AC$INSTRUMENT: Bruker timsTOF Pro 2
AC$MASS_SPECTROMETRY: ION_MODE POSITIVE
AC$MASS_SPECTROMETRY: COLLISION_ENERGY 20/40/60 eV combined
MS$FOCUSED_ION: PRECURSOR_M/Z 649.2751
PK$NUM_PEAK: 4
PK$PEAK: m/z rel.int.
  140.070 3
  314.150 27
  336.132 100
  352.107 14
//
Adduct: [2M+Na]+
Formula: C17H19N3O3
Precursor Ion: C34H38N6NaO6+
Smiles: N(Cc1cc(=O)[nH]c2ccccc12)C(=O)CN1CCCCC1=O
